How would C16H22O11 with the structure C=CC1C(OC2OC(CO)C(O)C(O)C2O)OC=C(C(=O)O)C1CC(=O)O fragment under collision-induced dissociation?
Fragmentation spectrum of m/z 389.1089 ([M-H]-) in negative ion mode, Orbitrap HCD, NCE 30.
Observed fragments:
(59.014, 1.00) (C2H3O2-)|(69.034, 0.61) (C4H5O-)|(71.014, 0.25) (C3H3O2-)|(89.024, 0.33) (C3H5O3-)|(95.050, 0.13) (C6H7O-)|(101.024, 0.28) (C4H5O3-)|(113.024, 0.16) (C5H5O3-)|(119.035, 0.16) (C4H7O4-)|(121.066, 0.57) (C8H9O-)|(139.003, 0.09) (C6H3O4-)|(165.055, 0.29) (C9H9O3-)|(183.066, 0.09) (C9H11O4-)
